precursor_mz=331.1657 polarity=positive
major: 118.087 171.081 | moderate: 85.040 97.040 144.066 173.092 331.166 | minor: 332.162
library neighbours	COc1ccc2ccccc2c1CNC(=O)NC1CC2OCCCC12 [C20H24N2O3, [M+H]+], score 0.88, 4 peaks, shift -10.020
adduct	[M+H]+
candidate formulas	C18H22N2O4 (+1.4 ppm), C14H29F2O2PS (-2.9 ppm), C13H20F2N6O2 (-9.6 ppm); 47 CHNOPSFCl formulas within 10 ppm
formula	C18H22N2O4
precursor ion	C18H23N2O4+
smiles	COc1ccc2ccccc2c1CNC(=O)NCC1OCCCO1
instrument	Bruker timsTOF Pro 2
collision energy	20 eV
ccs	172.2
